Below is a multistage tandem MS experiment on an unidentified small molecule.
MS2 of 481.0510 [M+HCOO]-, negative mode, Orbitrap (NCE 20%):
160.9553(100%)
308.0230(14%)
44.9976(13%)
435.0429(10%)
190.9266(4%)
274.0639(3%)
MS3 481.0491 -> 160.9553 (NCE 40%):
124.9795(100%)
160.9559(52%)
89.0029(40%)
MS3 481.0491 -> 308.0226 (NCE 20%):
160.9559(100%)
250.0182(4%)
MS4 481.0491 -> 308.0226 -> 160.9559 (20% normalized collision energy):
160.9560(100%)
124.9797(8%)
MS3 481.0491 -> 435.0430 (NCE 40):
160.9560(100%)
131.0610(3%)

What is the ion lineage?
C20H19Cl2N4O4S- -(CH2O2)-> C19H17Cl2N4O2S-
What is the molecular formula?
C19H18Cl2N4O2S
Translate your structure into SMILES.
CSc1nnc(CNC(=O)COc2ccc(Cl)cc2Cl)n1-c1cccc(C)c1
